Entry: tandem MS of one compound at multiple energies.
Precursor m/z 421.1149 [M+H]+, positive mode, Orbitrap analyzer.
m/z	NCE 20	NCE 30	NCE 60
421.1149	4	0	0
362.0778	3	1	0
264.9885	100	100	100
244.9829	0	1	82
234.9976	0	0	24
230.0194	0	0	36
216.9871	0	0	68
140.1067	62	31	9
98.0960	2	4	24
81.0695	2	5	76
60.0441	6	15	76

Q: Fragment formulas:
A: 264.9885 C13H7ClFOS+, 216.9871 C12H6ClS+, 140.1067 C8H14NO+, 98.0960 C6H12N+, 81.0695 C6H9+, 60.0441 C2H6NO+
Q: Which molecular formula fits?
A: C21H22ClFN2O2S
Q: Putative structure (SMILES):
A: CC(=O)NC1CCC(NC(=O)c2c(F)cccc2Sc2ccc(Cl)cc2)CC1
